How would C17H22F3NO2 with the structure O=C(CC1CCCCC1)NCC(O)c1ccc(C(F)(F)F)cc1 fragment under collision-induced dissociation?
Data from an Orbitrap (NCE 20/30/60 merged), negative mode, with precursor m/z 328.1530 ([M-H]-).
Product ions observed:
{41.9983, 5; 145.0270, 11; 155.0313, 11; 174.0288, 5; 175.0368, 7; 182.1177, 100; 308.1456, 3; 328.1519, 48}
